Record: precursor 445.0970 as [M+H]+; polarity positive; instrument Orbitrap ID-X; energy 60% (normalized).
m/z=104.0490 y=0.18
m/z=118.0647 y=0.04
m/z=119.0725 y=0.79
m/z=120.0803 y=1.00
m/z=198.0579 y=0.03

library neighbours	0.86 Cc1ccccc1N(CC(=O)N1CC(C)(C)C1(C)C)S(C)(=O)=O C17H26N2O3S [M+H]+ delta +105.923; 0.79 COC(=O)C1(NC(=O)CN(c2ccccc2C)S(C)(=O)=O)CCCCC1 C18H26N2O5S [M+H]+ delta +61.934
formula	C22H21ClN2O4S
smiles	CC(C(=O)Nc1cc(Cl)ccc1Oc1ccccc1)N(c1ccccc1)S(C)(=O)=O
